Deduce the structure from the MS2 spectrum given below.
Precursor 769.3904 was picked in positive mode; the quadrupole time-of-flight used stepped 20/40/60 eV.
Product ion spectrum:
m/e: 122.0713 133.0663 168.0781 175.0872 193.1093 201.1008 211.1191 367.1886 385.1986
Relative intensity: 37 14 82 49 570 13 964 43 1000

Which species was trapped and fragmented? [2M+H]+. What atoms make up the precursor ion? C38H49N12O6+. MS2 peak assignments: 385.1986 C19H25N6O3+; 211.1191 C9H15N4O2+; 193.1093 C9H13N4O+; 175.0872 C10H11N2O+; 168.0781 C7H10N3O2+. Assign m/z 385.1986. C19H25N6O3+. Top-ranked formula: C19H24N6O3. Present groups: amide, alcohol, benzene ring, pyrazole. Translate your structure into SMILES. c1c(NC(C)c2nnc(-c3ccc(C)c(C)c3)o2)cnn1CC(=O)NCCO.
